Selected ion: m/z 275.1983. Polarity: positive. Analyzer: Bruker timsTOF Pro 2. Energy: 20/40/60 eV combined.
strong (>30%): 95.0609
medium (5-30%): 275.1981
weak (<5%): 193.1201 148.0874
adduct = [M+H]+
neutral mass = 274.1906
candidate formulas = C16H25F3 (+0.7 ppm), C14H22N6 (+1.6 ppm), C13H27ClN4 (-5.1 ppm), C13H26N2O4 (+6.4 ppm); 6 CHNOPSFCl formulas within 10 ppm
formula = C14H22N6
fragments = 95.0609 C5H7N2+
smiles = Cn1cc(Cn2cc(CNC3CCCCC3)nn2)cn1
name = N-({1-[(1-methyl-1H-pyrazol-4-yl)methyl]-1H-1,2,3-triazol-4-yl}methyl)cyclohexanamine
